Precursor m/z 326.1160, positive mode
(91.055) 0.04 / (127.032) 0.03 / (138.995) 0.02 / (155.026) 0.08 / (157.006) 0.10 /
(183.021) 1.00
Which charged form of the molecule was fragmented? [M+H]+. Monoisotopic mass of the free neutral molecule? 325.1081. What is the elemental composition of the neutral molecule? C16H20ClNO4. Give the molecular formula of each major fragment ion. 183.021 C9H8ClO2+; 157.006 C7H6ClO2+; 155.026 C8H8ClO+; 91.055 C7H7+. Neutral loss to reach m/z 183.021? C7H13NO2. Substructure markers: 91.055 = benzyl/tropylium. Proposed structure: CC(C(=O)O)N(Cc1cc2c(cc1Cl)OCCO2)C1CCC1. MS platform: Bruker timsTOF Pro 2. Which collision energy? 40 eV. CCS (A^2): 170.1.
